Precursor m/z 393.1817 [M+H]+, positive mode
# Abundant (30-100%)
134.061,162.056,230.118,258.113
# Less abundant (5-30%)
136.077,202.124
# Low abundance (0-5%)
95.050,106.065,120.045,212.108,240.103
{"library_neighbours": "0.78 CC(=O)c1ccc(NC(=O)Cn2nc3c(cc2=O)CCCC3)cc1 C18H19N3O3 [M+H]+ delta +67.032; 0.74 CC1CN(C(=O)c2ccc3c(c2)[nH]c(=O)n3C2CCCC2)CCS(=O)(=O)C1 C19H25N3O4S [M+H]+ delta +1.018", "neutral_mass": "392.1736", "candidate_formulas": "C23H24N2O4 (+2.1 ppm), C14H29N6O3PS (-3.9 ppm), C19H34ClO2PS (+9.8 ppm); 110 CHNOPSFCl formulas within 10 ppm", "formula": "C23H24N2O4", "fragments": "258.113 C15H16NO3+; 230.118 C14H16NO2+; 202.124 C13H16NO+; 162.056 C9H8NO2+; 136.077 C8H10NO+; 134.061 C8H8NO+; 106.065 C7H8N+; 95.050 C6H7O+", "rdbe": "13", "name": "4-[(1R,3S)-3-(3,4-dihydro-2H-1,4-benzoxazine-4-carbonyl)cyclopentanecarbonyl]-3,4-dihydro-2H-1,4-benzoxazine", "smiles": "O=C(C1CCC(C(=O)N2CCOc3ccccc32)C1)N1CCOc2ccccc21", "instrument": "Bruker timsTOF Pro 2", "collision_energy": "40 eV", "ccs": "195.9"}
